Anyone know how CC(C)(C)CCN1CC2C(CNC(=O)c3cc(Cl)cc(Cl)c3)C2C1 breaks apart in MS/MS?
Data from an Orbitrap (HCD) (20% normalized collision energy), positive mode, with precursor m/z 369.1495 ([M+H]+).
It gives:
high: 369.150 | mid: 172.956 114.128 268.029 | low: 180.175 128.143
